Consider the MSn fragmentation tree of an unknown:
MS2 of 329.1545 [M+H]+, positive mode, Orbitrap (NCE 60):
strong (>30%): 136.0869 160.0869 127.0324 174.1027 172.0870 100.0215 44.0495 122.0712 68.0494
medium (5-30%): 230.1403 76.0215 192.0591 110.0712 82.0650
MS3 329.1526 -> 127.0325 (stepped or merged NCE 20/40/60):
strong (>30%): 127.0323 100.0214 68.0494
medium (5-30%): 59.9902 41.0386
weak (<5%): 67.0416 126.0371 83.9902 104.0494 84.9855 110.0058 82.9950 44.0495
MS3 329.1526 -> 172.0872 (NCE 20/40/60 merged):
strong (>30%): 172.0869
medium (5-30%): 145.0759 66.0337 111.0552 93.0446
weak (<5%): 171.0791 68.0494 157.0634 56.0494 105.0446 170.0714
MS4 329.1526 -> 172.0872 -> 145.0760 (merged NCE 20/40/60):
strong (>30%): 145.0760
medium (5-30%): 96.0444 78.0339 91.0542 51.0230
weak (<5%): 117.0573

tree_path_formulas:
C16H21N6S+ -(C11H14N4)-> C5H7N2S+
C16H21N6S+ -(C6H11N3S)-> C10H10N3+ -(CHN)-> C9H9N2+
Formula:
C16H20N6S
Connectivity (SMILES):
C12CN(c3nccc(C)n3)CC1CN(c1nc(C3CC3)ns1)C2
